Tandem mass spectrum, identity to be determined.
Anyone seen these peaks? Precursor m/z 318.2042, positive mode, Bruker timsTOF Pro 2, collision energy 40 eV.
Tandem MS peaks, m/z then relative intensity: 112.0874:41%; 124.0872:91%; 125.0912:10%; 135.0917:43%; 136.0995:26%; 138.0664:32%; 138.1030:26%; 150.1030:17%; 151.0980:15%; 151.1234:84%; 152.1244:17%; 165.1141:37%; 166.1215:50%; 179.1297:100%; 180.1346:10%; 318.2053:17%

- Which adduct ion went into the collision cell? [M+H]+
- What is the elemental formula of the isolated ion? C15H24N7O+
- Label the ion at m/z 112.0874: C5H10N3+
- What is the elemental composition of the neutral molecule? C15H23N7O
- Give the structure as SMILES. Cc1cc(NC(=O)CN2CCn3c(nnc3C(C)C)C2)n(C)n1
- Name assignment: N-(1,3-dimethyl-1H-pyrazol-5-yl)-2-[3-(propan-2-yl)-5H,6H,7H,8H-[1,2,4]triazolo[4,3-a]pyrazin-7-yl]acetamide
